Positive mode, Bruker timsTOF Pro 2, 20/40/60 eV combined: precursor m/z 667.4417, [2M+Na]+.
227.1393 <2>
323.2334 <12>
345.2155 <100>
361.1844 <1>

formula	C18H30N2O3
smiles	CC1CC1C(=O)N1CCN(C(=O)COC2CCCC(C)C2)CC1
